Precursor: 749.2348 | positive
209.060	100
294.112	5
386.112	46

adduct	[2M+Na]+
neutral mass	363.1219
formula	C20H17N3O4
fragments	386.112 C20H17N3NaO4+, 294.112 C18H16NO3+
rdbe	14
smiles	Cc1c(C(=O)N2CCOCC2c2ncon2)oc2c1ccc1ccccc12
instrument	Bruker timsTOF Pro 2
collision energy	60 eV
ccs	259.8
